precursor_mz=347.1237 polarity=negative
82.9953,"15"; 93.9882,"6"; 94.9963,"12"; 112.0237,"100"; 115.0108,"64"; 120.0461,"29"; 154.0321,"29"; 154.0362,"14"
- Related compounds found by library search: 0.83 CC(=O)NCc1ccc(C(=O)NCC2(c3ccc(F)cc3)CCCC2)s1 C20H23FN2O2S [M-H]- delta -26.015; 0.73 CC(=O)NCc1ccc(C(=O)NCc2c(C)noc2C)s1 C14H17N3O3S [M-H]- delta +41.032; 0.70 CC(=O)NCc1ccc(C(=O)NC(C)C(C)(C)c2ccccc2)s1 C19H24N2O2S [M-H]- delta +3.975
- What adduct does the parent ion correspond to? [M-H]-
- Candidate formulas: C18H21FN2O2S (+0.6 ppm), C13H24F4N2S2 (-2.1 ppm), C10H25N2O9P (+3.5 ppm), C10H26ClN4O5P (-5.6 ppm), C10H26ClFN6S2 (-6.7 ppm); 84 CHNOPSFCl formulas within 10 ppm
- What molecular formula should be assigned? C18H21FN2O2S
- Which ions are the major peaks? 154.0321 C7H8NOS-; 94.9963 C5H3S-; 93.9882 C5H2S-; 82.9953 C4H3S-
- Index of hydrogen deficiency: 9
- Structure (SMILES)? c1cc(CNC(C)=O)sc1C(=O)NCC(C)(C)c1ccc(F)cc1
- Which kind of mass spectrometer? Bruker timsTOF Pro 2
- Energy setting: 60 eV
- Collision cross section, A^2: 191.9
